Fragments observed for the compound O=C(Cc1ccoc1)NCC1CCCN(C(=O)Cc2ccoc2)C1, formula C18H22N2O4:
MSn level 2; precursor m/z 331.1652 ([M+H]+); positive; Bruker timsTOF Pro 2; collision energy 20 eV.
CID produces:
dominant: [223.1446 [C12H19N2O2+] 331.1658 [C18H23N2O4+]]
intermediate: [109.0286 [C6H5O2+] 205.1343 [C12H17N2O+] 206.1176 [C12H16NO2+]]
minor: [98.0968 [C6H12N+]]
